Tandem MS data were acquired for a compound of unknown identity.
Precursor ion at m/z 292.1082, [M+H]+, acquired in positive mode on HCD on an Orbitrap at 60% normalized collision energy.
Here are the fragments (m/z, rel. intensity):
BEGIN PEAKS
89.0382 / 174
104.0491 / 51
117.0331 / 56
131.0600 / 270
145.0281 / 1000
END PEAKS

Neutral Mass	291.1008
Precursor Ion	C17H14N3O2+
Fragments	145.0281 C9H5O2+, 131.0600 C8H7N2+, 117.0331 C8H5O+, 89.0382 C7H5+
Formula	C17H13N3O2
Rdbe	13
Groups	amide; benzene ring; furan; imidazole
Smiles	O=C(NCc1nc2ccccc2[nH]1)c1coc2ccccc12
